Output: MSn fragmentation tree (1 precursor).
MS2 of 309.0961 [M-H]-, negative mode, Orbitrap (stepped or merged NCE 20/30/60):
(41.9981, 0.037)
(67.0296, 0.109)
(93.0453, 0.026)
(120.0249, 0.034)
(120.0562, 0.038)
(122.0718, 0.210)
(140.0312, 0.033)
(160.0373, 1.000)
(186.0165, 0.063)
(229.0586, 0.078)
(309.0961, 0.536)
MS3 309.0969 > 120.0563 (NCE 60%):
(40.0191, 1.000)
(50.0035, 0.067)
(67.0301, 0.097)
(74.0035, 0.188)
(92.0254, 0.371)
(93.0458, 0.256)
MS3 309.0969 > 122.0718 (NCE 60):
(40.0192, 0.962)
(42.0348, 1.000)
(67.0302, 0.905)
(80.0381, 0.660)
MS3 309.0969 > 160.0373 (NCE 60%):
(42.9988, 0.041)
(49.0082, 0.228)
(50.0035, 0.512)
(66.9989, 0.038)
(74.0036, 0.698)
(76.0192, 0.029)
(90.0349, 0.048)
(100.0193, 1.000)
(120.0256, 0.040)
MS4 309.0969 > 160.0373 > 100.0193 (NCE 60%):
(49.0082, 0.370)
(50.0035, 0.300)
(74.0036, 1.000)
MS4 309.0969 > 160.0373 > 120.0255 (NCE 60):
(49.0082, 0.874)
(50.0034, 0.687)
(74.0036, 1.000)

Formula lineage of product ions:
C14H12F3N4O- -(C8H6F3NO)-> C6H6N3-
C14H12F3N4O- -(C8H4F3NO)-> C6H8N3-
C14H12F3N4O- -(C7H7N3O)-> C7H5F3N- -(F3H3)-> C7H2N-
C14H12F3N4O- -(C7H7N3O)-> C7H5F3N- -(F2H2)-> C7H3FN-
- What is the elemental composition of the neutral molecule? C14H13F3N4O
- Give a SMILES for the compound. O=C(Nc1ccccc1C(F)(F)F)N1CCn2cncc2C1
- Which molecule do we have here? N-[2-(trifluoromethyl)phenyl]-5H,6H,7H,8H-imidazo[1,5-a]pyrazine-7-carboxamide
